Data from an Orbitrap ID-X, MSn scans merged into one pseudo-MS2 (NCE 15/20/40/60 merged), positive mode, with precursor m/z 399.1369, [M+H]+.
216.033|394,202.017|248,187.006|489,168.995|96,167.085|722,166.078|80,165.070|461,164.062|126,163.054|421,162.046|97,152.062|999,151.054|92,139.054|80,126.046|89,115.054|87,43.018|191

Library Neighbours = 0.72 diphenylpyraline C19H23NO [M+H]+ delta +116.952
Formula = C21H22N2O4S
Rdbe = 12
Smiles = Cc1oc(C)c(S(N)(=O)=O)c1C(=O)N(C)Cc1ccccc1-c1ccccc1
